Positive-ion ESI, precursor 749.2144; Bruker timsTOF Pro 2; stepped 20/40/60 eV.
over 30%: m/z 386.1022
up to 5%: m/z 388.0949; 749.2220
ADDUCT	[2M+Na]+
FORMULA	C16H20F3NO3S
